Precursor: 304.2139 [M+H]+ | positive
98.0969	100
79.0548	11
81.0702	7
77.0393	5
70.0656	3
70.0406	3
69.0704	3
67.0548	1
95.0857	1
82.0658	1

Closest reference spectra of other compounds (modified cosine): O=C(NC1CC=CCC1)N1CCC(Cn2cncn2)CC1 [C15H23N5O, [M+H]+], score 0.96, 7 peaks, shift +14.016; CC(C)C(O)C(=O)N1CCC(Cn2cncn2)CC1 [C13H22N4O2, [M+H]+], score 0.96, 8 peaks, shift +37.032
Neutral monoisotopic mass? 303.2059
Which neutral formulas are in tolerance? C13H26FN5O2 (-1.4 ppm), C16H25N5O (+2.4 ppm), C16H33NS2 (+3.9 ppm); 8 CHNOPSFCl formulas within 10 ppm
Which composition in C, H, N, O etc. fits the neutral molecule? C16H25N5O
Which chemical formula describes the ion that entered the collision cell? C16H26N5O+
Groups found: urea, piperidine
SMILES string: O=C(NCC1CC=CCC1)N1CCC(Cn2cncn2)CC1
Which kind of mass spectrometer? Bruker timsTOF Pro 2
Energy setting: 60 eV
CCS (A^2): 175.2
